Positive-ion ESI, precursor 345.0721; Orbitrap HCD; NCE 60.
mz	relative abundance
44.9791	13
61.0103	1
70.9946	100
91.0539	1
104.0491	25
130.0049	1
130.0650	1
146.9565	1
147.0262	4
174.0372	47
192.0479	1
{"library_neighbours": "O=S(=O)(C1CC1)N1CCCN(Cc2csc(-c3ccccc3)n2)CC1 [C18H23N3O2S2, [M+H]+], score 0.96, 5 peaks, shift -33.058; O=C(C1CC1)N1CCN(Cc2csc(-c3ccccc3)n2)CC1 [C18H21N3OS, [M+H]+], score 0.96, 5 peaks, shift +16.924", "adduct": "[M+H]+", "formula": "C17H16N2O2S2", "precursor_ion": "C17H17N2O2S2+", "fragments": "174.0372 C10H8NS+", "groups": "sulfonamide, benzene ring, thiazole", "smiles": "Cc1ccc(S(=O)(=O)NCc2csc(-c3ccccc3)n2)cc1"}
